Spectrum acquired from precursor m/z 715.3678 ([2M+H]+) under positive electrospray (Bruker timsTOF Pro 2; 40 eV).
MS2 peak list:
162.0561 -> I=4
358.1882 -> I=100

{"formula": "C18H23N5O3", "smiles": "Cn1cnnc1CC1(O)CCCN(Cc2ccc3c(c2)NC(=O)CO3)C1"}
